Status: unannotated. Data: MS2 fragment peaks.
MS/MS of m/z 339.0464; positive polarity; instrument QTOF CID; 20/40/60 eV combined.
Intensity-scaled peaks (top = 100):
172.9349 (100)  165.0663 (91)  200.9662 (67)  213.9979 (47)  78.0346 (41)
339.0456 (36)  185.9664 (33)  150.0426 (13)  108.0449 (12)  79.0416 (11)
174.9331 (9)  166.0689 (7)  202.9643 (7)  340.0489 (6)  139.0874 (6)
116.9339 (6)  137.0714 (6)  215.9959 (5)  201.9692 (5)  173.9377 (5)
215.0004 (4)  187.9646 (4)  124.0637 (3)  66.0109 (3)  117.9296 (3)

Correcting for [M+H]+, the parent compound comes out at 339.0464 - 1.0073 = 338.0391 Da.
Elemental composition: C13H15BrN4O2, +3.8 ppm, RDBE 8.
Explaining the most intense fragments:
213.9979 C7H9BrN3+, loss of C6H7NO2
200.9662 C6H6BrN2O+, loss of C7H10N2O
185.9664 C5H5BrN3+, loss of C8H11NO2
172.9349 C4H2BrN2O+, loss of C9H14N2O
165.0663 C8H9N2O2+, loss of C5H7BrN2
150.0426 C7H6N2O2+, loss of C6H10BrN2
139.0874 C7H11N2O+, loss of C6H5BrN2O
108.0449 C6H6NO+, loss of C7H10BrN3O
78.0346 C5H4N+, loss of C8H12BrN3O2
Fragments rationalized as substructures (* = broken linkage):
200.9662 *C(=O)c1c(Br)cnn1CC
172.9349 *C(=O)c1c(Br)cnn1*
165.0663 *C(=O)N(C)c1ncccc1OC
139.0874 *N(C)c1ncccc1OC
Annotated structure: 4-bromo-1-ethyl-N-(3-methoxypyridin-2-yl)-N-methyl-1H-pyrazole-5-carboxamide (C13H15BrN4O2), CCn1ncc(Br)c1C(=O)N(C)c1ncccc1OC
